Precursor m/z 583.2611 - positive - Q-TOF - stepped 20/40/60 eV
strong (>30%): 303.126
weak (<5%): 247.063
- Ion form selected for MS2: [2M+Na]+
- Which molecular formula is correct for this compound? C13H20N4OS
- Give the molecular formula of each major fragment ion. 303.126 C13H20N4NaOS+
- What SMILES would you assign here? c12nc(CN(C)CC(=O)NC(C)(C)C)cn1ccs2
